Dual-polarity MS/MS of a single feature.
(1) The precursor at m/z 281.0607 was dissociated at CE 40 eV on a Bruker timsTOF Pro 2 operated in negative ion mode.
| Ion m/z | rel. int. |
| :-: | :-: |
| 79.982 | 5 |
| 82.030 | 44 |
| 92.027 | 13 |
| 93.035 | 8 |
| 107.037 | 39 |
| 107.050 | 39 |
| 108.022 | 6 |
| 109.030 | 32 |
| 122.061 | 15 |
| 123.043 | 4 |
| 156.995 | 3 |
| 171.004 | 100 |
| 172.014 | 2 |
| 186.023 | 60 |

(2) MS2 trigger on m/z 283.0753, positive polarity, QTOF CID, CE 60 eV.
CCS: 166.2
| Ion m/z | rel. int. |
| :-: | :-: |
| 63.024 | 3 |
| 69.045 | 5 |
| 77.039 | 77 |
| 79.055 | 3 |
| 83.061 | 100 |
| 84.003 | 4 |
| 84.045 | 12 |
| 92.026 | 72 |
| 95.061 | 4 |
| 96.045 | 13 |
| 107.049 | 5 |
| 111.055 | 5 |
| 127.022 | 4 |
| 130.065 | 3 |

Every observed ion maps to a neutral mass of 282.0680 from 281.0607 as [M-H]-; 282.0680 from 283.0753 as [M+H]+.
Determine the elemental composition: C12H14N2O4S
Fragment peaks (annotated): from the [M-H]- precursor, 186.023 C7H8NO3S-; 107.050 C7H7O-; 93.035 C6H5O-; 92.027 C6H4O-; 82.030 C4H4NO-
Proposed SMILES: c1cc(OC)cc(S(=O)(=O)NCc2ocnc2C)c1
Best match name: 3-methoxy-N-[(4-methyl-1,3-oxazol-5-yl)methyl]benzene-1-sulfonamide
